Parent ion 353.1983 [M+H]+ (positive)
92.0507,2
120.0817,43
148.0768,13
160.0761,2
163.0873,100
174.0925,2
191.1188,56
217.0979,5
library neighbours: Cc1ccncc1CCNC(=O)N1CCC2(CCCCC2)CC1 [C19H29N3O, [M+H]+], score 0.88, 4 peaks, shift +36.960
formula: C20H24N4O2
smiles: Cc1cccnc1CCNC(=O)N1CC2CC(C1)c1cccc(=O)n1C2
instrument: Bruker timsTOF Pro 2
collision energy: 40 eV
ccs: 173.2
